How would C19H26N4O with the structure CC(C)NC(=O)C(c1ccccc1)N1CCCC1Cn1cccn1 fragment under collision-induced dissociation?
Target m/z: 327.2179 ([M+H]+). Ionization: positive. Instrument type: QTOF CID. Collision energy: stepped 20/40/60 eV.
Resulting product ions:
M/Z | 79.0542 | 84.0807 | 91.0542 | 106.0654 | 118.0656 | 130.0657 | 144.0797 | 148.1127 | 170.0970 | 172.1127 | 188.1072 | 200.1073 | 229.1702 | 240.1500 | 259.1812 | 327.2185
RA | 20 | 17 | 15 | 80 | 8 | 6 | 6 | 72 | 9 | 78 | 7 | 6 | 6 | 41 | 81 | 100
annotation | C6H7+ | C5H10N+ | C7H7+ | C7H8N+ | C8H8N+ | C9H8N+ | C10H10N+ | C10H14N+ | C12H12N+ | C12H14N+ | C12H14NO+ | C13H14NO+ | C15H21N2+ | C15H18N3+ | C16H23N2O+ | C19H27N4O+
